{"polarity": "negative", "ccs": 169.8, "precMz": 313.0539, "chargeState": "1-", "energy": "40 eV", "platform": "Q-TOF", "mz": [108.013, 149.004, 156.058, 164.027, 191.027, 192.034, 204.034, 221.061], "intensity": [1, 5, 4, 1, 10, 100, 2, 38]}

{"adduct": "[M-H]-", "formula": "C12H15ClN4O2S", "name": "N-{2-[3-(4-chlorophenyl)-1H-1,2,4-triazol-5-yl]ethyl}ethane-1-sulfonamide", "smiles": "CCS(=O)(=O)NCCc1nc(-c2ccc(Cl)cc2)n[nH]1"}
